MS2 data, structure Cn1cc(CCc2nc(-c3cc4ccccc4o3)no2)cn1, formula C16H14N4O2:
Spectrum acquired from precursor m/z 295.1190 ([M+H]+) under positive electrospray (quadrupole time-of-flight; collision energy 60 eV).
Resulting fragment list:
```
68.0502:10.9
81.0456:3.5 [C4H5N2+]
82.0531:4.2 [C4H6N2+]
82.0658:6.6
95.0610:100.0 [C5H7N2+]
104.0499:4.9
109.0767:26.0 [C6H9N2+]
```
